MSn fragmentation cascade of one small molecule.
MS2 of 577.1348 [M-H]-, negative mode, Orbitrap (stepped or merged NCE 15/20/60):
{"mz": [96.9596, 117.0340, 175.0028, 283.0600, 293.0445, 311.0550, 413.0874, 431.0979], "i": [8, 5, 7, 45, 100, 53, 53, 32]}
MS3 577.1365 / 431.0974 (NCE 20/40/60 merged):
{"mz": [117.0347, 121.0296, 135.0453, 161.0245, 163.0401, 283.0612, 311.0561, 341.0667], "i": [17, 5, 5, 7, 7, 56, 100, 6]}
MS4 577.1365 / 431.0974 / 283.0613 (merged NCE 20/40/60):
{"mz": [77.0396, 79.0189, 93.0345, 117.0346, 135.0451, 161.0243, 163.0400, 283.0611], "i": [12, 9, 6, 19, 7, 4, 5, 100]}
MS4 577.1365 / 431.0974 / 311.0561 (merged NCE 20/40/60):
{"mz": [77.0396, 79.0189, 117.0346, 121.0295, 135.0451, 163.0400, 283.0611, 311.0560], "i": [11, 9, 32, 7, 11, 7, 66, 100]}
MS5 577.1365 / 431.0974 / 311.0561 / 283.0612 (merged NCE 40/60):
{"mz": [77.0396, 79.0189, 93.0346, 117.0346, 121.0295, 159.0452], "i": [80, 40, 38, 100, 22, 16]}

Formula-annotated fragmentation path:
C30H25O12-, minus C9H6O2 gives C21H19O10-, minus C5H8O5 gives C16H11O5-
C30H25O12-, minus C9H6O2 gives C21H19O10-, minus C4H8O4 gives C17H11O6-, minus CO gives C16H11O5-
- What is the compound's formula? C30H26O12
- What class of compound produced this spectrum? Flavonoids
- Give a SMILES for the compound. O=C(C=Cc1ccc(O)cc1)OC1C(c2c(O)cc(O)c3c(=O)cc(-c4ccc(O)cc4)oc23)OC(CO)C(O)C1O
- Compound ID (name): Vitexin 2''-O-p-coumarate
